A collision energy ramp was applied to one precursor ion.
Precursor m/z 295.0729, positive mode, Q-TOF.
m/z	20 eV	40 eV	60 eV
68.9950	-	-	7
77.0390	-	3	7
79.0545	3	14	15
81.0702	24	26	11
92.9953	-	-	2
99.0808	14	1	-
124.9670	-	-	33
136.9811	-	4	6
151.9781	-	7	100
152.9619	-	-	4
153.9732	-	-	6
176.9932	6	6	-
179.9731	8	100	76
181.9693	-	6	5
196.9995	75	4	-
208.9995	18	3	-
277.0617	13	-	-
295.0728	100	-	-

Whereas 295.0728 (C11H14F3N2O2S+) is the most intense fragment under gentle conditions, 151.9781 (C4HF3NS+) prevails under harsh ones.
- Determine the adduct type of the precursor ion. [M+H]+
- Fragment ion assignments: 277.0617 C11H12F3N2OS+, 208.9995 C6H4F3N2OS+, 196.9995 C5H4F3N2OS+, 179.9731 C5HF3NOS+, 151.9781 C4HF3NS+, 99.0808 C6H11O+, 81.0702 C6H9+, 79.0545 C6H7+
- Elemental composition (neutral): C11H13F3N2O2S
- Translate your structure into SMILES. O=C(NCC1CCCCO1)c1ncsc1C(F)(F)F
